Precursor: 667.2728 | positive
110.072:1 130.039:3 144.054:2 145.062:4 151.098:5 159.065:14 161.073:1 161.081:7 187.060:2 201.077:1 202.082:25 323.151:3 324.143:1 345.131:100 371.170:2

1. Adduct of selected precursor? [2M+Na]+
2. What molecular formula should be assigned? C18H18N4O2
3. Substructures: amide; benzene ring
4. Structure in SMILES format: O=C(COc1ccc2ccccc2c1)NCc1nncn1C1CC1
5. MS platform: Bruker timsTOF Pro 2
6. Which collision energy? 60 eV
7. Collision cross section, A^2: 245.8
